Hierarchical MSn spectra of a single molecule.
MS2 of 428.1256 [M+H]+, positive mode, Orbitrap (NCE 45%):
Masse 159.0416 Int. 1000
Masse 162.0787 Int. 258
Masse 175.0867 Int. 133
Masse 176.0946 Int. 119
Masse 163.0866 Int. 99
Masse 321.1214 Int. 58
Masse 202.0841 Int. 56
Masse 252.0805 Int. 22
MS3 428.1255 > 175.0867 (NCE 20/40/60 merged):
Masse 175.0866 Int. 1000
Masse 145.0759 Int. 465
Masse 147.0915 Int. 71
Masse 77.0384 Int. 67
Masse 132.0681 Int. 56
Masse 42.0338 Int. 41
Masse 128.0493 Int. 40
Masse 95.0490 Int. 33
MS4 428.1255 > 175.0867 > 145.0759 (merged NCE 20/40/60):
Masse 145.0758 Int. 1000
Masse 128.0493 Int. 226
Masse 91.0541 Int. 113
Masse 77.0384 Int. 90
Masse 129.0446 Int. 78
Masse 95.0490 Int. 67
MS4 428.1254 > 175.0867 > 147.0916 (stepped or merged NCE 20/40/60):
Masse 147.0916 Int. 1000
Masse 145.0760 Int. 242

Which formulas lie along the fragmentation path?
C19H21F3N3O3S+ -(C9H10F3NO2S)-> C10H11N2O+ -(CH2O)-> C9H9N2+
C19H21F3N3O3S+ -(C9H10F3NO2S)-> C10H11N2O+ -(CO)-> C9H11N2+
1. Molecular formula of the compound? C19H20F3N3O3S
2. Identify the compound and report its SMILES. Cc1nn(CCNS(=O)(=O)Cc2ccc(C(F)(F)F)cc2)c(C)c1-c1ccco1
